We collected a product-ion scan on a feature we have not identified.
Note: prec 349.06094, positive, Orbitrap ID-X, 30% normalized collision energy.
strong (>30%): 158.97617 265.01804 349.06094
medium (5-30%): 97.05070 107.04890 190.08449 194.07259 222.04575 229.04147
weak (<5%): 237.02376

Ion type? [M+H]+. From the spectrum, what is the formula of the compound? C16H14Cl2N4O. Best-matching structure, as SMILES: Clc1ccc(COc2cccc(CNc3ncn[nH]3)c2)c(Cl)c1.
